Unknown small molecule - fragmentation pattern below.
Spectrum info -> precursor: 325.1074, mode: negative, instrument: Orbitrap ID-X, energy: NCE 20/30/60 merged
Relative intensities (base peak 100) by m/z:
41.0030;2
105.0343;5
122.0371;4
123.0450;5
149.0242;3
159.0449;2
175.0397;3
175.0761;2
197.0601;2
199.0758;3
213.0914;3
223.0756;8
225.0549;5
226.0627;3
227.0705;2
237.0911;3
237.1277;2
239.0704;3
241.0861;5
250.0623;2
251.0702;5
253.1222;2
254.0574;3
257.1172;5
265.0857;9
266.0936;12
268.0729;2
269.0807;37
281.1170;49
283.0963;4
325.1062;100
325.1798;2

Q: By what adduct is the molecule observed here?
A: [M-H]-
Q: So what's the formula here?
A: C19H18O5
Q: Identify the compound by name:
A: Unguinol
Q: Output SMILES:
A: CC=C(C)c1cc(O)c(C)c2c1Oc1cc(O)cc(C)c1C(=O)O2
Q: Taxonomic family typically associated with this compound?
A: Trichocomaceae
